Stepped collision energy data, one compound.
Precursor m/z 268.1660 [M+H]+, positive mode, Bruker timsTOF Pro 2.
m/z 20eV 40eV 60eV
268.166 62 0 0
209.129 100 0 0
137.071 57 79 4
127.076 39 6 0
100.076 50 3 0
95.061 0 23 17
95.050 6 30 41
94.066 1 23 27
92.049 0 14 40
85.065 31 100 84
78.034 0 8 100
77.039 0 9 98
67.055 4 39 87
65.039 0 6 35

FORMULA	C13H21N3O3
SMILES	COCCC1(c2nc(C(C)(C)NC(C)=O)no2)CC1
